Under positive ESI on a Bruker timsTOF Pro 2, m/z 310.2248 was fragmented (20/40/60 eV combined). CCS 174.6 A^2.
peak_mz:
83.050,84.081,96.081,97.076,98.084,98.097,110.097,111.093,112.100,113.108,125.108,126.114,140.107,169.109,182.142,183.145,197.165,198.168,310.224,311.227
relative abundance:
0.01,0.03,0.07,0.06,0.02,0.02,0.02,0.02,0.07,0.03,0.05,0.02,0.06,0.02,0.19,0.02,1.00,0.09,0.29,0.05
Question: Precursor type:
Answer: [M+H]+
Question: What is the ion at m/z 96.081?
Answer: C6H10N+
Question: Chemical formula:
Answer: C15H27N5O2
Question: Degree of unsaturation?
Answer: 5
Question: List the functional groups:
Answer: tertiary amine, aniline nitrogen, piperazine
Question: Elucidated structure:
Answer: CC1CN(C2CCOCC2)CCN1Cc1nc(N(C)C)no1
